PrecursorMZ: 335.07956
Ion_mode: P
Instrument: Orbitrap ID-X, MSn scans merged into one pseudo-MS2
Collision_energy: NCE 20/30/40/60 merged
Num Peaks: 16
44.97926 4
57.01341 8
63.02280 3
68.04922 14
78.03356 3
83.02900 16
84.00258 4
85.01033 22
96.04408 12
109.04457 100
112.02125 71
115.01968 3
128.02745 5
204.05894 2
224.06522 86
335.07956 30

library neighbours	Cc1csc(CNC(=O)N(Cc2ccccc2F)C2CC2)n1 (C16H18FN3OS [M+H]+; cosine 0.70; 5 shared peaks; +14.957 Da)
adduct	[M+H]+
neutral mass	334.0722
candidate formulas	C15H15FN4S2 (+0.2 ppm), C9H21Cl2N4O3P (-1.6 ppm), C11H18ClF3N2O2S (-2.0 ppm), C12H8F2N8O2 (-4.6 ppm); 47 CHNOPSFCl formulas within 5 ppm
formula	C15H15FN4S2
diagnostic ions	109.04457 = fluorobenzyl
smiles	Cc1nnc(SCc2ccccc2F)n1NCc1cccs1
